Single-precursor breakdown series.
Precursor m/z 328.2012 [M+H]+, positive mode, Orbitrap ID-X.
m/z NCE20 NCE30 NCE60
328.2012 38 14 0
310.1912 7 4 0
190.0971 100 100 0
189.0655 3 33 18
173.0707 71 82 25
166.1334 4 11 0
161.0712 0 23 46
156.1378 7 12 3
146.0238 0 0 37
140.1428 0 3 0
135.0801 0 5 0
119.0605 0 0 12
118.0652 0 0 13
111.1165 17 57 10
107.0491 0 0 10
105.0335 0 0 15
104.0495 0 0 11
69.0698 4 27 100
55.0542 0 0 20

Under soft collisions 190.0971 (C10H12N3O+) leads; under hard collisions 69.0698 (C5H9+) leads.
Fragments	190.0971 C10H12N3O+; 189.0655 C10H9N2O2+; 173.0707 C10H9N2O+; 166.1334 C9H16N3+; 161.0712 C9H9N2O+; 156.1378 C9H18NO+; 119.0605 C7H7N2+; 118.0652 C8H8N+
Formula	C19H25N3O2
Smiles	CC1(C)CCC(C(=O)NCCc2nnc(-c3ccccc3)o2)CC1
